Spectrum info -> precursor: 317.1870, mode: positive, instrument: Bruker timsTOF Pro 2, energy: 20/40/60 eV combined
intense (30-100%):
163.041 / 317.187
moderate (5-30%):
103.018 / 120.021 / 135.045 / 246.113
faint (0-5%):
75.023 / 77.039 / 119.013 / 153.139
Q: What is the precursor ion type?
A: [M+H]+
Q: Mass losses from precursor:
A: C4H9N (pyrrolidine) to 246.113
Q: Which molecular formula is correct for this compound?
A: C18H24N2O3
Q: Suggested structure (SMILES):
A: C1CN(C(=O)c2ccc(C(=O)OC)cc2)CCC1N1CCCC1
